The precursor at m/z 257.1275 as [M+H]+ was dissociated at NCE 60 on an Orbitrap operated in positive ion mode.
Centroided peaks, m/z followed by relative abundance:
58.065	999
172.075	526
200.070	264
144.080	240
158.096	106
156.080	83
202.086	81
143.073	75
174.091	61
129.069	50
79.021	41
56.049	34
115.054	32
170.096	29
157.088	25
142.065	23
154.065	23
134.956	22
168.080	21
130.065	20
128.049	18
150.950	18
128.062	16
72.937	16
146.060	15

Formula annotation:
C15H16N2O2
Write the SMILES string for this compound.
CCN1CCc2nc3ccccc3c(C(=O)O)c2C1
